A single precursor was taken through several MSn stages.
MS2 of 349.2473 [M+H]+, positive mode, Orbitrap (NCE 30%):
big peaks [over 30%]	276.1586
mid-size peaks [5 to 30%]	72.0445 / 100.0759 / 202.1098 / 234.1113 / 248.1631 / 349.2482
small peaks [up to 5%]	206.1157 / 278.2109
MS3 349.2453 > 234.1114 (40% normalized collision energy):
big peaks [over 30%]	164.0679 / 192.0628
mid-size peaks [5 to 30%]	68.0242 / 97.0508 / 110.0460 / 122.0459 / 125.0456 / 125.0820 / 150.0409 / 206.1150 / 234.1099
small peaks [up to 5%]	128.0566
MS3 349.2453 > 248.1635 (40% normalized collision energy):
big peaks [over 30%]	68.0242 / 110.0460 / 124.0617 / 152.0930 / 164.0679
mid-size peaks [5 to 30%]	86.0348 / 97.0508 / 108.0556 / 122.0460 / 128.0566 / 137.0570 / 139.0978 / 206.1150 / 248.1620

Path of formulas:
C16H29N8O+ -(C7H17N)-> C9H12N7O+
Question: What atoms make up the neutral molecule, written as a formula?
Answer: C16H28N8O
Question: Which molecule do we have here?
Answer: 2-[[4,6-bis(isopropylamino)-1,3,5-triazin-2-yl](cyano)amino]-N,N-diethylacetamide
Question: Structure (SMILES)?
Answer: CCN(CC)C(=O)CN(C#N)c1nc(NC(C)C)nc(NC(C)C)n1
